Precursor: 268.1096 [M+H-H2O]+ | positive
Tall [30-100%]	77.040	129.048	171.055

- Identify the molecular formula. C15H15N3O3
- Ion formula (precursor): C15H14N3O2+
- What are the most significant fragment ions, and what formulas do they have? 171.055 C10H7N2O+; 77.040 C6H5+
- Diagnostic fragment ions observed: 77.040 = phenyl
- Give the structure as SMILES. O=C(NC1CC(C(=O)O)C1)c1cnn(-c2ccccc2)c1
- MS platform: Bruker timsTOF Pro 2
- CE: 20/40/60 eV combined
- Collision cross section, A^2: 166.2
